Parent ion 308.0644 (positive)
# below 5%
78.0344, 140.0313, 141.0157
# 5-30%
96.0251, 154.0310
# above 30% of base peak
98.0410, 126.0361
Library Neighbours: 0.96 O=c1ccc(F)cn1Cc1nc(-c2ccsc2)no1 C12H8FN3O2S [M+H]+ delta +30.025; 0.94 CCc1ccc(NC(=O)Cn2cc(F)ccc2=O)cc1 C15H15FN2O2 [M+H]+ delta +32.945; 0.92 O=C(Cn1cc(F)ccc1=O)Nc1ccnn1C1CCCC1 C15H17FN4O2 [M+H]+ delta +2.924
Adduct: [M+H]+
Formula: C14H8F3N3O2
Smiles: O=c1ccc(F)cn1Cc1nc(-c2ccc(F)c(F)c2)no1
Instrument: Bruker timsTOF Pro 2
Collision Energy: 40 eV
Ccs: 165.4
